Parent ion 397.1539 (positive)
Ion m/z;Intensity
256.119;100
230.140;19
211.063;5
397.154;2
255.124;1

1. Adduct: [M+H]+
2. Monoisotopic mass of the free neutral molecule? 396.1465
3. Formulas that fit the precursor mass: C20H21ClN6O (+0.2 ppm), C17H22ClFN6O2 (-2.7 ppm), C11H27Cl2FN6O4 (+2.9 ppm), C23H19F3N2O (+4.2 ppm); 67 CHNOPSFCl formulas within 5 ppm
4. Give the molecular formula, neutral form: C20H21ClN6O
5. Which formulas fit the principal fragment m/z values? 256.119 C13H14N5O+, 230.140 C12H16N5+, 211.063 C10H12ClN2O+
6. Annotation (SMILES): O=C(NCCn1nc(-c2cnccn2)cc1C1CC1)NCc1ccc(Cl)cc1
7. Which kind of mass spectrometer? Orbitrap ID-X
8. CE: 20% (normalized)
